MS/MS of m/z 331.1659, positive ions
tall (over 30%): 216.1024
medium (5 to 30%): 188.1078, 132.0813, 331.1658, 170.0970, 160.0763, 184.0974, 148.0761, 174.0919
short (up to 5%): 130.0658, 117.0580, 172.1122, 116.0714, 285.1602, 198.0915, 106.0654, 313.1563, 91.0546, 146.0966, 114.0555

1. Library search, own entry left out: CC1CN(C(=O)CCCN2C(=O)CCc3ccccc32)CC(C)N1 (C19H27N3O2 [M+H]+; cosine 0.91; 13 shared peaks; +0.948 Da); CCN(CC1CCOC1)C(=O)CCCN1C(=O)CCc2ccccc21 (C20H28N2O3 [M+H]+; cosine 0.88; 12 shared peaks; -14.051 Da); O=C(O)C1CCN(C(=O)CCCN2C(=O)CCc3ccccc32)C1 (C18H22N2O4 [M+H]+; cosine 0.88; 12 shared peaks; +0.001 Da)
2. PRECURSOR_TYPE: [M+H]+
3. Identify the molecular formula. C18H22N2O4
4. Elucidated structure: O=C(O)C1CCCN1C(=O)CCCN1C(=O)CCc2ccccc21
5. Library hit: (2R)-1-[4-(2-oxo-1,2,3,4-tetrahydroquinolin-1-yl)butanoyl]pyrrolidine-2-carboxylic acid
6. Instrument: Bruker timsTOF Pro 2
7. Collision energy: 20/40/60 eV combined
8. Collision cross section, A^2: 176.5
